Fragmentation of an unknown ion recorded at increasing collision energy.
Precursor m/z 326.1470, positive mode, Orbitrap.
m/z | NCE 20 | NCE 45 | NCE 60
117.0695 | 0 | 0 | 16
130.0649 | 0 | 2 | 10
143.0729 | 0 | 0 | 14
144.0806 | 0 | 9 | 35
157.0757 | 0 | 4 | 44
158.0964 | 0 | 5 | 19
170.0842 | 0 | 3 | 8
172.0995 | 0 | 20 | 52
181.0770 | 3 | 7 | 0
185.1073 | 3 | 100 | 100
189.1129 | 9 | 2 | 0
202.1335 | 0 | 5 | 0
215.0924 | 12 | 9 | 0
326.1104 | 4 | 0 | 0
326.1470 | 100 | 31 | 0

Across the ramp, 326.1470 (C16H19F3N3O+) is the base peak at the low end and 185.1073 (C12H13N2+) at the high end.
{"adduct": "[M+H]+", "fragments": "185.1073 C12H13N2+; 172.0995 C11H12N2+; 158.0964 C11H12N+; 157.0757 C10H9N2+; 144.0806 C10H10N+; 143.0729 C10H9N+; 130.0649 C9H8N+", "formula": "C16H18F3N3O", "name": "4,4,4-trifluoro-N-{2-[4-(1-methyl-1H-pyrazol-5-yl)phenyl]ethyl}butanamide", "smiles": "C(=O)(CCC(F)(F)F)NCCc1ccc(-c2ccnn2C)cc1"}
